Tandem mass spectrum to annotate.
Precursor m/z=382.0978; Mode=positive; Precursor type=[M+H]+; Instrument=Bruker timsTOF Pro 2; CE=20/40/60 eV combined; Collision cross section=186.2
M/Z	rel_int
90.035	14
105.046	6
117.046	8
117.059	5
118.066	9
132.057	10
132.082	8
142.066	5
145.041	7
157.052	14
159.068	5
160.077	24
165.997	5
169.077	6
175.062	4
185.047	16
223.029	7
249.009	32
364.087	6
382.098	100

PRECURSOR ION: C18H16N5O3S+
FORMULA: C18H15N5O3S
RDBE: 14
SMILES: CC1Cc2ccccc2N1C(=O)c1nc2n(n1)-c1ccccc1S(=O)(=O)N2
